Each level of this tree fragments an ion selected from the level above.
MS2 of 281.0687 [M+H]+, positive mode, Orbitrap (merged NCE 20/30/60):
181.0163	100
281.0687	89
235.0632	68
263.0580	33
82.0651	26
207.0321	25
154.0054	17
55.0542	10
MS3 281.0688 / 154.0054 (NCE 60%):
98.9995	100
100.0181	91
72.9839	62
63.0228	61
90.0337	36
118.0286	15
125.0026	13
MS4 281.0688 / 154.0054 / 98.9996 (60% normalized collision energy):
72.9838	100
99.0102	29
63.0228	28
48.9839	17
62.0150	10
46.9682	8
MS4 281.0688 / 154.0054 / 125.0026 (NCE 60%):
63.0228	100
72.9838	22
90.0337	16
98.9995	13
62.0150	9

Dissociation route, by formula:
C13H14ClN2O3+, minus C6H9NO2 gives C7H5ClNO+, minus C2HNO gives C5H4Cl+
C13H14ClN2O3+, minus C6H9NO2 gives C7H5ClNO+, minus CHO gives C6H4ClN+
Q: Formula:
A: C13H13ClN2O3
Q: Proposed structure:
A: o1nc(N2CCC(C(=O)O)CC2)c2cc(Cl)ccc12
